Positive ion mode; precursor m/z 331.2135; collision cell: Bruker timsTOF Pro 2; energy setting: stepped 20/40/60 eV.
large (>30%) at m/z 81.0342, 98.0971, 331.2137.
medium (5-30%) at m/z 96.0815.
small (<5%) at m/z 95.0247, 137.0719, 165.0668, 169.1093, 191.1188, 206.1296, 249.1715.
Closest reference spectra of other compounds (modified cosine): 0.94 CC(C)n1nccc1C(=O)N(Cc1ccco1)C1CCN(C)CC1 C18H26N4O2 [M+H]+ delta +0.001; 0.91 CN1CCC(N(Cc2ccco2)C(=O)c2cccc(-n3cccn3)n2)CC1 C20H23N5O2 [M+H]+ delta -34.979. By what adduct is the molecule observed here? [M+H]+. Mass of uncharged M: 330.2056. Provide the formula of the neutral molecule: C18H26N4O2. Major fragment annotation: 249.1715 C13H21N4O+, 98.0971 C6H12N+, 96.0815 C6H10N+, 95.0247 C4H3N2O+, 81.0342 C5H5O+. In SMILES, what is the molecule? CCCn1nccc1C(=O)N(Cc1ccco1)C1CCN(C)CC1.
